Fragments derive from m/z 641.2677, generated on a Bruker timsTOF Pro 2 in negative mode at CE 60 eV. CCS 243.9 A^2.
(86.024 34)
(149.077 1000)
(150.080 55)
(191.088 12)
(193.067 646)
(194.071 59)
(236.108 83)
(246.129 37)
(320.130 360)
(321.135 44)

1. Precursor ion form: [2M-H]-
2. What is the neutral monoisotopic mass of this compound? 321.1376
3. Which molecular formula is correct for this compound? C17H20FNO4
4. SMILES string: O=C(O)CC1CN(C(=O)C2(c3ccc(F)cc3)CCC2)CCO1
